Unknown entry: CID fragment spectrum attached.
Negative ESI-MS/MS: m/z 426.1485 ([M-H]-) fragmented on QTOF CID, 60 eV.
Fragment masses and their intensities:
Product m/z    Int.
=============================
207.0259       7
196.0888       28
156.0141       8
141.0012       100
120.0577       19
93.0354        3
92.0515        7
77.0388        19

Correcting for [M-H]-, the parent compound comes out at 426.1485 + 1.0073 = 427.1558 Da.
169 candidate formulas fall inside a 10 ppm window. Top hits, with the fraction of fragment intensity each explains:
C17H26ClN7O2S +0.1 ppm, 100%
C19H23F2N3O6 +0.7 ppm, 100%
C14H21N9O7 -1.4 ppm, 100%
C22H25N3O4S -1.9 ppm, 100%
C16H24F3N3O7 -2.0 ppm, 100%
No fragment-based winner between C22H25N3O4S and C14H21N9O7; C22H25N3O4S is assigned (-1.9 ppm, RDBE 12).
Sub-formulas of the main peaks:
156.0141 C6H6NO2S-, loss of C16H18N2O2
141.0012 C6H5O2S-, loss of C16H19N3O2
92.0515 C6H6N-, loss of C16H18N2O4S
77.0388 C6H5-, loss of C16H19N3O4S
Interpreted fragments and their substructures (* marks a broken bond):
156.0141 *NS(=O)(=O)c1ccccc1
141.0012 *S(=O)(=O)c1ccccc1
Taken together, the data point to CCOC(=O)C(NS(=O)(=O)c1ccccc1)c1c(C)nn(Cc2ccccc2)c1C (C22H25N3O4S).
